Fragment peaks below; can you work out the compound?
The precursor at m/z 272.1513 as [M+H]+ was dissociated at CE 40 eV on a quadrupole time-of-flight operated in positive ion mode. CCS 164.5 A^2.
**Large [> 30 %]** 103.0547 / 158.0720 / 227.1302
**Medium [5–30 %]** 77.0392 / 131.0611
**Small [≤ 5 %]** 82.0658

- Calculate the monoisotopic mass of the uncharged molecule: 271.1433
- Formula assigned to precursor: C14H18N5O+
- Annotate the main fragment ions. 227.1302 C13H15N4+, 158.0720 C9H8N3+, 82.0658 C5H8N+, 77.0392 C6H5+
- Looking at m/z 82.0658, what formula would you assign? C5H8N+
- Which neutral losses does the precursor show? CH3NO (formamide (or NH3 + CO)) to 227.1302
- Do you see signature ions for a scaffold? 77.0392 = phenyl
- Which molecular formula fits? C14H17N5O
- Calc. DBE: 9
- Which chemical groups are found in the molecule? amide; tertiary amine; benzene ring; pyrrolidine
- Propose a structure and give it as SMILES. NC(=O)C1CCCN1Cc1ncn(-c2ccccc2)n1
